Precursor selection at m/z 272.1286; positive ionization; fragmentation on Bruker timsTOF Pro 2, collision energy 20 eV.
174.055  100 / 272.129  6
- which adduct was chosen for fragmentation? [M+H-CH3OH]+
- Which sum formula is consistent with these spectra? C17H21NO4
- What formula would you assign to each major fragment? 174.055 C10H8NO2+
- What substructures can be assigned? amide; methoxy; benzene ring; furan
- What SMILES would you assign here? c1ccc2c(COC)c(C(=O)NC3(C)CCOCC3)oc2c1
- Which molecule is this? 3-(methoxymethyl)-N-(4-methyloxan-4-yl)-1-benzofuran-2-carboxamide
